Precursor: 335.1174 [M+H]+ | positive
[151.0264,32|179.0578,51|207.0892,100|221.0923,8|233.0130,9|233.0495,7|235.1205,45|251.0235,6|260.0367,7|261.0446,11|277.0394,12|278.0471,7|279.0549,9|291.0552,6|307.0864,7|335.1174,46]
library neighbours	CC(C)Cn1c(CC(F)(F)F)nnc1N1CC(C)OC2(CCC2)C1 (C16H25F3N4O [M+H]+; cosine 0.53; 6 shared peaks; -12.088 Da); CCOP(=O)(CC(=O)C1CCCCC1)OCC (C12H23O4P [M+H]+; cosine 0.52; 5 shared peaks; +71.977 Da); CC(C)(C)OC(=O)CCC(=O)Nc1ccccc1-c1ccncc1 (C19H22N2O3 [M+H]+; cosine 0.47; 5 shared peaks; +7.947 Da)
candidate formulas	C13H12F2N8O (-0.3 ppm), C15H18N4O3S (+0.5 ppm), C11H23FO8S (+1.1 ppm); 41 CHNOPSFCl formulas within 5 ppm
formula	C15H18N4O3S
precursor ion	C15H19N4O3S+
fragments	307.0864 C13H15N4O3S+, 279.0549 C11H11N4O3S+, 277.0394 C11H9N4O3S+, 261.0446 C11H9N4O2S+, 233.0495 C10H9N4OS+
neutral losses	C2H4 (ethylene) to 307.0864
smiles	CCOc1cc(-c2nn3cnnc3s2)cc(OCC)c1OCC
name	6-(3,4,5-triethoxyphenyl)-[1,2,4]triazolo[3,4-b][1,3,4]thiadiazole
instrument	Orbitrap ID-X
collision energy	30% (normalized)
